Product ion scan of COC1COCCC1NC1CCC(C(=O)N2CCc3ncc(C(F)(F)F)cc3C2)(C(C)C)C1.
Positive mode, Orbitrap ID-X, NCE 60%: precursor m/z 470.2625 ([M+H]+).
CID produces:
67.0540 <407> C5H7+, 82.0648 <385> C5H8N+, 83.0489 <518> C5H7O+, 85.0645 <294> C5H9O+, 100.0754 <600> C5H10NO+,
109.1009 <999> C8H13+, 190.1591 <315> C13H20N+, 208.1699 <404> C13H22NO+
